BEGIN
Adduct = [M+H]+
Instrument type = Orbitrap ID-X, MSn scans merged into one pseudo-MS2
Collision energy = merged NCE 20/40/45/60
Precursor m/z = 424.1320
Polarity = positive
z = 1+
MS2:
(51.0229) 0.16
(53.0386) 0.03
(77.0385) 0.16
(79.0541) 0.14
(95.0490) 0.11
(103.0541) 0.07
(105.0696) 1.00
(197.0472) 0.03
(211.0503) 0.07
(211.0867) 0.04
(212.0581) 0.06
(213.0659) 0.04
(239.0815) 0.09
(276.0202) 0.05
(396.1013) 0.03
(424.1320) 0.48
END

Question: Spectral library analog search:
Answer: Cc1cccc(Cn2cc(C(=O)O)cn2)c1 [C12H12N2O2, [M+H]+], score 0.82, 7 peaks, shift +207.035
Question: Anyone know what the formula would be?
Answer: C22H21N3O4S
Question: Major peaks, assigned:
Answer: 105.0696 C8H9+, 79.0541 C6H7+, 77.0385 C6H5+
Question: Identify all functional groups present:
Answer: lactam, sulfonamide, benzene ring, pyridine
Question: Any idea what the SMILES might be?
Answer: CCN1C(=O)c2cc(S(=O)(=O)NCc3cccc(C)c3)ccc2Oc2cccnc21
